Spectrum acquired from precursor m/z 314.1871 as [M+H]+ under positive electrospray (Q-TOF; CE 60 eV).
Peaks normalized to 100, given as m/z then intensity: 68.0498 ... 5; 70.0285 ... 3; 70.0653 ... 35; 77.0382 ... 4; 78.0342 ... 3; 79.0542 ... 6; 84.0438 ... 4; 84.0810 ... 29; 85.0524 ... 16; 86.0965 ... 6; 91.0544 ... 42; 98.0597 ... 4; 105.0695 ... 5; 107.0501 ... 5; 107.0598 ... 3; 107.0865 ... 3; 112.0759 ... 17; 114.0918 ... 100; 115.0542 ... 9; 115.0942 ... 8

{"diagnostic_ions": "91.0544 = benzyl/tropylium", "formula": "C18H23N3O2", "smiles": "c1ccc(NCc2ccccc2OCCN2CCOCC2)nc1"}
